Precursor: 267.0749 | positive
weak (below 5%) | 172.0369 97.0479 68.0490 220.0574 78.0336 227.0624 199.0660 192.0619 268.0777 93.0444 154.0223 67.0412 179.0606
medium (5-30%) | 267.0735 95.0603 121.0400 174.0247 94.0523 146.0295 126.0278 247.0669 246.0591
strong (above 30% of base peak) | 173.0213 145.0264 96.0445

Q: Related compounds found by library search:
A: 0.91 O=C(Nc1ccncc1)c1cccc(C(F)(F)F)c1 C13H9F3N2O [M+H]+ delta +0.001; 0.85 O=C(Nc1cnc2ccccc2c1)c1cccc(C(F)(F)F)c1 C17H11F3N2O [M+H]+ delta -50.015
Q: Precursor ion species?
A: [M+H]+
Q: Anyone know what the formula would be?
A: C13H9F3N2O
Q: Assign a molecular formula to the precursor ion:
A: C13H10F3N2O+
Q: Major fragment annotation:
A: 247.0669 C13H9F2N2O+; 246.0591 C13H8F2N2O+; 173.0213 C8H4F3O+; 145.0264 C7H4F3+; 126.0278 C7H4F2+; 121.0400 C6H5N2O+; 95.0603 C5H7N2+; 94.0523 C5H6N2+
Q: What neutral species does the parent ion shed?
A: FH (hydrogen fluoride) to 247.0669
Q: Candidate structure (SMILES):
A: O=C(Nc1cccnc1)c1cccc(C(F)(F)F)c1
Q: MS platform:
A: Bruker timsTOF Pro 2
Q: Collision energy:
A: 40 eV
Q: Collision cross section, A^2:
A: 161.9
